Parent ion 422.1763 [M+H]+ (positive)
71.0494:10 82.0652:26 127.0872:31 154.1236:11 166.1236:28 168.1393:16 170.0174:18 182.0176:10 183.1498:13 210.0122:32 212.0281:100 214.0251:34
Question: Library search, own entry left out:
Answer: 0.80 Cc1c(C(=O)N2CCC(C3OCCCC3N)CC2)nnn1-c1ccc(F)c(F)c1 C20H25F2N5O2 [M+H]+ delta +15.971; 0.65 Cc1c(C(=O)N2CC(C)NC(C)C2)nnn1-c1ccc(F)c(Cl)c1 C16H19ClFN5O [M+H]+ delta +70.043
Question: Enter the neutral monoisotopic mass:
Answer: 421.1681
Question: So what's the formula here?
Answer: C20H25ClFN5O2
Question: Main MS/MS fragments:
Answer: 183.1498 C10H19N2O+; 168.1393 C10H18NO+; 82.0652 C5H8N+
Question: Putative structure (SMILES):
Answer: Cc1c(C(=O)N2CCC(C3OCCCC3N)CC2)nnn1-c1ccc(F)c(Cl)c1
Question: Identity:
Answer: 2-{1-[1-(3-chloro-4-fluorophenyl)-5-methyl-1H-1,2,3-triazole-4-carbonyl]piperidin-4-yl}oxan-3-amine
Question: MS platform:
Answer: Bruker timsTOF Pro 2
Question: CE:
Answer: 40 eV
Question: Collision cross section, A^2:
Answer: 203.9
